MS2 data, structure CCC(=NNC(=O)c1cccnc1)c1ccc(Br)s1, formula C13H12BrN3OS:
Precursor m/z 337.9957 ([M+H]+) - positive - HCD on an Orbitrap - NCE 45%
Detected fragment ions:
79.0415 [20]
80.0493 [100]
96.0443 [3]
105.0446 [31]
106.0286 [3]
121.0395 [35]
122.0473 [3]
123.0551 [14]
137.0293 [4]
138.0133 [3]
138.0372 [5]
176.0819 [8]
188.9368 [5]
215.9478 [7]
216.9557 [3]
337.9957 [3]
